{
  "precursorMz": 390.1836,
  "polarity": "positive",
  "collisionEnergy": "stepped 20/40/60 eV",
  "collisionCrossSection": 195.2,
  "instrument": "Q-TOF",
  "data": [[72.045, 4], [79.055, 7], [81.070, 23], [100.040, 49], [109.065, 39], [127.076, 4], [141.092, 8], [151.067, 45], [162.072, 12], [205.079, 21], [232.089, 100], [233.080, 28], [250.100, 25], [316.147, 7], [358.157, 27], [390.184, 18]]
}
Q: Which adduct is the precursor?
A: [M+H]+
Q: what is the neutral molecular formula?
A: C20H24FN3O4
Q: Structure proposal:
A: COC(=O)CC1(NC(=O)CCc2nc(-c3ccc(F)c(C)c3)no2)CCCC1
